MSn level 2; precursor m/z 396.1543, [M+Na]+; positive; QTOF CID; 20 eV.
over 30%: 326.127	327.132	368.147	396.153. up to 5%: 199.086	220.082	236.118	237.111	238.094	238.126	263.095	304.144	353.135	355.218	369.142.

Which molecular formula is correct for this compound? C20H19N7O
Give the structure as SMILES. O=C(NC(c1ccccc1)c1nnn[nH]1)c1cc(C)n(-c2ccc(C)cc2)n1
